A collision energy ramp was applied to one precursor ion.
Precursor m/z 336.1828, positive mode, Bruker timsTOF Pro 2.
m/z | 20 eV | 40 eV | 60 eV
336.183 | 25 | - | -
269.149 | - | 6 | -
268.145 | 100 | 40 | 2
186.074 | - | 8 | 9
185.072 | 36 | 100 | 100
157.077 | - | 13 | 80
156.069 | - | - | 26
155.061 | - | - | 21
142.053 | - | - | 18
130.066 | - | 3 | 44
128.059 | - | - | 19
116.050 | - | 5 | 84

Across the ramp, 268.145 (C16H18N3O+) is the base peak at the low end and 185.072 (C11H9N2O+) at the high end.
1. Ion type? [M+H]+
2. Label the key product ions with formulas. 268.145 C16H18N3O+; 185.072 C11H9N2O+; 157.077 C10H9N2+; 156.069 C10H8N2+; 155.061 C10H7N2+; 142.053 C9H6N2+; 130.066 C9H8N+; 116.050 C8H6N+
3. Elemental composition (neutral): C19H21N5O
4. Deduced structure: c1cc(-n2nccc2C)ccc1C(=O)N1CCCC1Cn1cccn1
